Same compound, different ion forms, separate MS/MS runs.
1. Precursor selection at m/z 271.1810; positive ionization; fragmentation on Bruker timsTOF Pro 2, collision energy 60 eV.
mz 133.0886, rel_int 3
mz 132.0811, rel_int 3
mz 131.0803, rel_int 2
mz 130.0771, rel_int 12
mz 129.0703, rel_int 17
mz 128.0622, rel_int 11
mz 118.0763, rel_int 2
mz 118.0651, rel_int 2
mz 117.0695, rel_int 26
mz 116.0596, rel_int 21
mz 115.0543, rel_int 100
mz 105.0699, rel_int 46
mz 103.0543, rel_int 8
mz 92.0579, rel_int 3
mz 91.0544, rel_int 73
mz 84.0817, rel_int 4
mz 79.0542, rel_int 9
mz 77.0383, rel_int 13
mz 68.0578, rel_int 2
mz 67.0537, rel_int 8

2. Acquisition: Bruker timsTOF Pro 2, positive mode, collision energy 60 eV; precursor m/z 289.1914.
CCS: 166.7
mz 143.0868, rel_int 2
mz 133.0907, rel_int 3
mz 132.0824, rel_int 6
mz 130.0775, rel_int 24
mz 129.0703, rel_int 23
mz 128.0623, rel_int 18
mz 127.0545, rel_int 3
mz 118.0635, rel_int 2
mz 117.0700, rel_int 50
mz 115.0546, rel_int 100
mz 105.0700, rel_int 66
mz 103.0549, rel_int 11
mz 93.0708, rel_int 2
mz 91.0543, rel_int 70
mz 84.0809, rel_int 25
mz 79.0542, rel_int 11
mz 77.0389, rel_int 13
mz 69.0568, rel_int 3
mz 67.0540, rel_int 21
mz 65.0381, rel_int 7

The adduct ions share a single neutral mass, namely 288.1843 from 271.1810 as [M+H-H2O]+, 288.1841 from 289.1914 as [M+H]+.
- Which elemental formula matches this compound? C17H24N2O2
- Give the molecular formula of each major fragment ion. from the [M+H]+ precursor, 117.0700 C9H9+, 115.0546 C9H7+, 105.0700 C8H9+, 91.0543 C7H7+, 84.0809 C5H10N+
- SMILES: Cc1ccccc1C1(CNC(=O)NCC2(O)CCC2)CC1
